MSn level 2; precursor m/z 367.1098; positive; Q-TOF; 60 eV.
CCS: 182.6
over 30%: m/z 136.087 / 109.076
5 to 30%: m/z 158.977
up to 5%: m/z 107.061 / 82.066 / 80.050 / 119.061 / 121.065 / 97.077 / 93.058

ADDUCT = [M+H]+
NEUTRAL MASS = 366.1014
FRAGMENTS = 158.977 C7H5Cl2+, 136.087 C7H10N3+, 109.076 C6H9N2+
FORMULA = C17H20Cl2N4O
RDBE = 9
SMILES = Cn1ncc2c1CCNC2C(=O)NCCCc1c(Cl)cccc1Cl
NAME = N-[3-(2,6-dichlorophenyl)propyl]-1-methyl-1H,4H,5H,6H,7H-pyrazolo[4,3-c]pyridine-4-carboxamide
